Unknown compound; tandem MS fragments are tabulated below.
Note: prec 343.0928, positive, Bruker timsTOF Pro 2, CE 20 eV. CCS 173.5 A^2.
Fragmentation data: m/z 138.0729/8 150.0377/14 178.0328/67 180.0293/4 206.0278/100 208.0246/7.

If [M+H]+ is correct, the neutral compound is 343.0928 - 1.0073 = 342.0855 Da.
Note: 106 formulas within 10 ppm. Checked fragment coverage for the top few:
C8H16F2N8OS2 -0.4 ppm, 100%
C10H14N8O4S -1.0 ppm, 100%
C15H16F2N2O3S +1.6 ppm, 100%
C14H15FN2O7 -2.4 ppm, 100%
Explained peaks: C15H16F2N2O3S ties C10H14N8O4S. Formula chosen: C15H16F2N2O3S (+1.6 ppm, RDBE 8).
Subformula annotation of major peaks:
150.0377 C8H8NS+, loss of C7H9F2NO3
138.0729 C5H10F2NO+, loss of C10H7NO2S
Substructures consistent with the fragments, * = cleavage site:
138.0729 *N1CC(OCC(F)F)C1
Record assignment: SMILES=O=C(CN1C(=O)CSc2ccccc21)N1CC(OCC(F)F)C1; formula=C15H16F2N2O3S
